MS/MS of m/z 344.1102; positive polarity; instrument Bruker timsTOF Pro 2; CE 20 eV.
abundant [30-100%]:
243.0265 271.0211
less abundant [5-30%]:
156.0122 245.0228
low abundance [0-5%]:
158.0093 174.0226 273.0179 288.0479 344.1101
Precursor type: [M+H]+. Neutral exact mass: 343.1024. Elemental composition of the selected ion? C14H22N3O3S2+. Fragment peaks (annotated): 271.0211 C10H11N2O3S2+, 243.0265 C9H11N2O2S2+, 156.0122 C6H6NO2S+. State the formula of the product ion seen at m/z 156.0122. C6H6NO2S+. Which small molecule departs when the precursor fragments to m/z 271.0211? C4H11N. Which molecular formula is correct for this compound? C14H21N3O3S2. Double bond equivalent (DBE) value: 6. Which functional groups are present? amide, methoxy, thioether, thiazole. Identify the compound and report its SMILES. COCc1nc(C(=O)N2CSCC2C(=O)NC(C)(C)C)cs1.
